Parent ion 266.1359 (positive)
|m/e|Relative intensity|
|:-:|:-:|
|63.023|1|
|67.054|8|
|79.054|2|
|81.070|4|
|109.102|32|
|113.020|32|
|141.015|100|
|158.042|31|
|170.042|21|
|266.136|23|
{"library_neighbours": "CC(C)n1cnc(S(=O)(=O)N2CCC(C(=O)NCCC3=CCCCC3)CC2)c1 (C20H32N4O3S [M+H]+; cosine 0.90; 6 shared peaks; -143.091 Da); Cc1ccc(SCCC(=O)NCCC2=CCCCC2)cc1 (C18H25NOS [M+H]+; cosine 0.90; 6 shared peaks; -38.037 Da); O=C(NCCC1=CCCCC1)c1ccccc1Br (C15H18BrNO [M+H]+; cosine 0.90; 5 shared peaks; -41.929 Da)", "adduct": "[M+H-H2O]+", "formula": "C15H19F2NO2", "groups": "amide; alcohol; benzene ring; aryl fluoride", "smiles": "CC1(CNC(=O)c2cccc(F)c2F)CCCCC1O", "instrument": "Bruker timsTOF Pro 2", "collision_energy": "stepped 20/40/60 eV", "ccs": "155.3"}
